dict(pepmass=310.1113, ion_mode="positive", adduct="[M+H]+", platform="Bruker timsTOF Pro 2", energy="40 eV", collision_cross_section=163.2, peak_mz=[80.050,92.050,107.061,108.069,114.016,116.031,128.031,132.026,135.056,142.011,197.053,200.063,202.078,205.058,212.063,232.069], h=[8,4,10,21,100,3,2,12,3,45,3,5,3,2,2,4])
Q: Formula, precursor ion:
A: C13H14F2N5O2+
Q: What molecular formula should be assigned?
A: C13H13F2N5O2
Q: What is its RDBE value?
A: 9
Q: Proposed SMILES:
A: COC1CN(C(=O)c2ncc(F)cc2F)CC1c1c[nH]nn1
Q: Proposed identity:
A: 3,5-difluoro-2-[(3S,4S)-3-methoxy-4-(1H-1,2,3-triazol-4-yl)pyrrolidine-1-carbonyl]pyridine
